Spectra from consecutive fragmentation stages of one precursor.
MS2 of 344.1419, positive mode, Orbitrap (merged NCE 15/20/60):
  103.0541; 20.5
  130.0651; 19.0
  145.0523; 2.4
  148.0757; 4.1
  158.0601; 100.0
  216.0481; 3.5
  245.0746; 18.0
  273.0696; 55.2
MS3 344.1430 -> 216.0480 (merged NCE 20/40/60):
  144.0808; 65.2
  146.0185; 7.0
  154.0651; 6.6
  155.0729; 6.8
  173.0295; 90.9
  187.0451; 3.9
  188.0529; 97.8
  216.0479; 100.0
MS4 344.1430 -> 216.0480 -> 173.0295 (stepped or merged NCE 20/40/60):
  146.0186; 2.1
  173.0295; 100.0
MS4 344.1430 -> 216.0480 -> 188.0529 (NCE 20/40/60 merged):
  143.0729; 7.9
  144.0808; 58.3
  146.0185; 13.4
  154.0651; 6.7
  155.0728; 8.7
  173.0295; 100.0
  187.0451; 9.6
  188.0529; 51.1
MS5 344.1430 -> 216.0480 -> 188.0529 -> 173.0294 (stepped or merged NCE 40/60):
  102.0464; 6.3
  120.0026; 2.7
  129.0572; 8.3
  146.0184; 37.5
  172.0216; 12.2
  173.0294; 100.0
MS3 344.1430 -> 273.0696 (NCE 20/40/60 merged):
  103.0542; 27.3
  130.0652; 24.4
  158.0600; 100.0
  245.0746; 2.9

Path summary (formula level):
C18H22N3O2S+ -(C6H12N2O)-> C12H10NOS+ -(C2H3O)-> C10H7NS+
C18H22N3O2S+ -(C6H12N2O)-> C12H10NOS+ -(CO)-> C11H10NS+ -(CH3)-> C10H7NS+
C18H22N3O2S+ -(C4H9N)-> C14H13N2O2S+
Q: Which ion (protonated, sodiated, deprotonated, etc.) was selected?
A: [M+H]+
Q: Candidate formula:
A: C18H21N3O2S
Q: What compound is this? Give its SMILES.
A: O=C(c1cc2cccc(C)c2[nH]1)N1CSCC1C(=O)NCC1CC1
